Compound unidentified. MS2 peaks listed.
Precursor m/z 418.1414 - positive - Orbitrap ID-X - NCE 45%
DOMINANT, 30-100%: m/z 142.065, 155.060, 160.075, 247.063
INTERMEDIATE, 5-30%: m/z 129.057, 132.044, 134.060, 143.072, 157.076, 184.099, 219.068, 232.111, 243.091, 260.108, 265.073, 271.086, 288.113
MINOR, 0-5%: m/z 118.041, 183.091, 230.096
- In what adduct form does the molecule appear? [M+H]+
- Give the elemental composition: C23H20ClN5O
- Which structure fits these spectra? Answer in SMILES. Cc1nn(Cc2cccc(C(=O)NN=Cc3cccc4cccnc34)c2)c(C)c1Cl
- Title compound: 3-[(4-chloro-3,5-dimethyl-1H-pyrazol-1-yl)methyl]-N'-(8-quinolinylmethylene)benzohydrazide
